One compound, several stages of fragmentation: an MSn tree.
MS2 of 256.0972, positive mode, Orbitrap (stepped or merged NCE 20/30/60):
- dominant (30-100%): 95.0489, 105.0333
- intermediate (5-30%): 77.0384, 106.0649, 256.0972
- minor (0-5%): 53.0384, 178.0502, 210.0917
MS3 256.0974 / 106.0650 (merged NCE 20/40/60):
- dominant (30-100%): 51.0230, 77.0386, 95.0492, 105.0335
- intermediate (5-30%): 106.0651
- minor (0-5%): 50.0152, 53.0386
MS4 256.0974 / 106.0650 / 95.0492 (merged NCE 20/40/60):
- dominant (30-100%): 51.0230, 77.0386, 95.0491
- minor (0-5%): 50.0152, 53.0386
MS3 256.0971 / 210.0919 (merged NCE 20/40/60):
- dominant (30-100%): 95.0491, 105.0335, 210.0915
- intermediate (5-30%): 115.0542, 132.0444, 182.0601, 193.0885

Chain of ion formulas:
C15H14NO3+, minus C8H6O3 gives C7H8N+
C15H14NO3+, minus CH2O2 gives C14H12NO+
1. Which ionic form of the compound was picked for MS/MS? [M+H]+
2. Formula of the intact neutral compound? C15H13NO3
3. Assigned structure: O=C(c1ccccc1)c1ccc2n1CCC2C(=O)O
4. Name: Ketorolac
